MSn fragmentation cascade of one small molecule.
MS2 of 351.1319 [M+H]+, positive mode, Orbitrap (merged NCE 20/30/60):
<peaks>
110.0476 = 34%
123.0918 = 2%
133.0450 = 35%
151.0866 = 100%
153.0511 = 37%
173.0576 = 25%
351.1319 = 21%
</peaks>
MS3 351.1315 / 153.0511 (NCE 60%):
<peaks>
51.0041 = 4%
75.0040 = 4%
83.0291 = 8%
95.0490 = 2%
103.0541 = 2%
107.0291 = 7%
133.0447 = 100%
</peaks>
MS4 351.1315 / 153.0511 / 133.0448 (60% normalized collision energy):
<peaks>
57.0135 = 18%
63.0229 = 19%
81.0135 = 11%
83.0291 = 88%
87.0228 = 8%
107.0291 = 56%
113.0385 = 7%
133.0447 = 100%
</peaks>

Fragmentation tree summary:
C18H18F3N2O2+, minus C9H11FN2O2 gives C9H7F2+, minus FH gives C9H6F+
{"formula": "C18H17F3N2O2", "smiles": "CC1CN(C(=O)C(C)c2ccccc2C(F)(F)F)c2cccnc2O1"}
